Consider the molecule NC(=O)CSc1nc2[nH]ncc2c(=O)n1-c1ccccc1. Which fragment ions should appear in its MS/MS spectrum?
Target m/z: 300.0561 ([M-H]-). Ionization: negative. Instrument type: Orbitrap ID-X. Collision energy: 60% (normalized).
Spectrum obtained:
mz,intensity,formula
65.0139,17,
65.9980,17,
90.0013,37,C2H4NOS-
92.0248,15,
107.0357,33,C4H3N4-
117.0452,32,
133.0149,97,C5HN4O-
135.0306,38,C5H3N4O-
168.0559,49,
211.0617,100,C11H7N4O-
226.0726,23,
241.0184,15,C11H5N4OS-
